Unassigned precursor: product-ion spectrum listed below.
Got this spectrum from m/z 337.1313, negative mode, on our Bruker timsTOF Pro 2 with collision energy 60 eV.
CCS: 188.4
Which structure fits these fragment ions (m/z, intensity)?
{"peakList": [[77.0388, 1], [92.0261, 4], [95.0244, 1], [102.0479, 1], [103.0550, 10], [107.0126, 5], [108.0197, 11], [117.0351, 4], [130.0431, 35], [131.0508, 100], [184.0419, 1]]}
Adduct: [M-H]-. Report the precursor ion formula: C18H17N4O3-. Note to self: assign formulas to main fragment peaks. 131.0508 C9H7O-, 117.0351 C8H5O-, 108.0197 C4H2N3O-, 103.0550 C8H7-, 92.0261 C4H2N3-. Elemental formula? C18H18N4O3. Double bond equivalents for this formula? 12. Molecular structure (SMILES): O=C(Cn1cc(NC(=O)C2=Cc3ccccc3OC2)cn1)NC1CC1.
